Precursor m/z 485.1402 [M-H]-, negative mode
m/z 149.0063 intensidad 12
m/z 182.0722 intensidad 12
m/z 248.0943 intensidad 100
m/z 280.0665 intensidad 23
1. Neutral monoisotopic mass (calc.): 486.1474
2. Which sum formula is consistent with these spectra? C25H22N6O3S
3. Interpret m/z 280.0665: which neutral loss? C11H11NO3
4. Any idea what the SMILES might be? CCOC(=O)c1ccccc1NC(=O)CSc1nnc2c3cc(-c4ccc(C)cc4)nn3ccn12
5. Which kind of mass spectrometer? Orbitrap ID-X
6. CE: NCE 60%
